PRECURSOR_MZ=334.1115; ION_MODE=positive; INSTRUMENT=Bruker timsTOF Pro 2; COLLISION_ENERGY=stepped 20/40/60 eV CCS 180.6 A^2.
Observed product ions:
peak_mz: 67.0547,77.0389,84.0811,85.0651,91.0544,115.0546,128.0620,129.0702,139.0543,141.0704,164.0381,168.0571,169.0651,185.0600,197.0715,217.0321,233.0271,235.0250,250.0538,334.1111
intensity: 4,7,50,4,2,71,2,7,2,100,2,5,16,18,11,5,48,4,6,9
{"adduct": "[M+H]+", "formula": "C17H19NO4S", "smiles": "S(=O)(=O)(NCC1CCCO1)c1ccc(Oc2ccccc2)cc1"}
